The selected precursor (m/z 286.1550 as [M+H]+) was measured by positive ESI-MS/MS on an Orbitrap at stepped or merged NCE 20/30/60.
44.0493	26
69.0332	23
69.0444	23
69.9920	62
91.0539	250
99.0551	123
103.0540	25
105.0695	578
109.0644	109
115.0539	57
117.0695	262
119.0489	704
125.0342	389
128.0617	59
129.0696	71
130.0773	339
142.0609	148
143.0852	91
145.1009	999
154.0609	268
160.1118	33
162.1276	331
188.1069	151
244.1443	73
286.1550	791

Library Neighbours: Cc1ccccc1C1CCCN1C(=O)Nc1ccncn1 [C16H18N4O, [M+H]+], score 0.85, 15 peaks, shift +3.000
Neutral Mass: 285.1477
Candidate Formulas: C16H19N3O2 (0.0 ppm), C13H23ClF3N (+2.1 ppm), C9H19N9S (-2.4 ppm), C13H20FN3O3 (-4.0 ppm); 11 CHNOPSFCl formulas within 5 ppm
Formula: C16H19N3O2
Fragments: 162.1276 C11H16N+; 145.1009 C11H13+; 130.0773 C10H10+; 125.0342 C5H5N2O2+; 105.0695 C8H9+
Groups: urea, benzene ring, pyrrolidine
Smiles: Cc1ccccc1C1CCN(C(=O)Nc2cc(C)on2)C1
